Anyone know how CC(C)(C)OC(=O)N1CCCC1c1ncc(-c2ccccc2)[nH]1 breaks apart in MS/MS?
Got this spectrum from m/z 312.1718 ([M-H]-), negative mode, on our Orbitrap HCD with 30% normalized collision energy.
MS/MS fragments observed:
**>30%** 212.120 [C13H14N3-] 238.099 [C14H12N3O-] 312.173 [C18H22N3O2-] 41.998 [CNO-]
**5-30%** 210.104 [C13H12N3-] 195.093 [C13H11N2-]
**<5%** 210.068 [C12H8N3O-]
